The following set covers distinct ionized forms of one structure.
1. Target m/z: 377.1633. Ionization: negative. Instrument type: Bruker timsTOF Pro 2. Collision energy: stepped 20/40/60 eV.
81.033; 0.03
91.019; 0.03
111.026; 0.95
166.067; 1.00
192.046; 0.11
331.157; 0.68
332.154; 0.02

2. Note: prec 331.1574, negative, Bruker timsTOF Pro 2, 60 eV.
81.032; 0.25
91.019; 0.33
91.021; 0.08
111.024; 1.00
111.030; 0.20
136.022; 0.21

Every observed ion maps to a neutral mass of 332.1651 from 377.1633 as [M+HCOO]-, 332.1647 from 331.1574 as [M-H]-.
formula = C17H21FN4O2
fragments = from the [M+HCOO]- precursor, 331.157 C17H20FN4O2-, 166.067 C9H9FNO-, 111.026 C6H4FO-, 91.019 C6H3O-
smiles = CC(C)(C)n1cc(NC(=O)NC2CCOc3ccc(F)cc32)cn1
name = 3-(1-tert-butyl-1H-pyrazol-4-yl)-1-(6-fluoro-3,4-dihydro-2H-1-benzopyran-4-yl)urea
